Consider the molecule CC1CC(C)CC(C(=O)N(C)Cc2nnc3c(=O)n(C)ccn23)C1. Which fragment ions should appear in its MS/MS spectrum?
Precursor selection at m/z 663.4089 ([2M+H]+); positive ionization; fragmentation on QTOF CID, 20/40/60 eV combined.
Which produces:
minor (0-5%): 151.062 111.118
intermediate (5-30%): 194.105
dominant (30-100%): 332.209
Ion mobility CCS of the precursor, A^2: 273.7
